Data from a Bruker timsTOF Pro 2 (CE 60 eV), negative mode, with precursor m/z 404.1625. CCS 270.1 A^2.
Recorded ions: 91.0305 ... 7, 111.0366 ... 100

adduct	[M+HCOO]-
candidate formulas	C19H22FN3O3 (-0.6 ppm), C11H24ClF2N7O2 (-1.4 ppm), C14H22F5N3O2 (+3.0 ppm), C9H26ClN9O2S (+6.8 ppm), C20H20F3N3 (+9.4 ppm); 65 CHNOPSFCl formulas within 10 ppm
formula	C19H22FN3O3
rdbe	10
name	3-{[2-(cyclopentyloxy)-3-methoxyphenyl]methyl}-1-(3-fluoropyridin-4-yl)urea
smiles	COc1cccc(CNC(=O)Nc2ccncc2F)c1OC1CCCC1
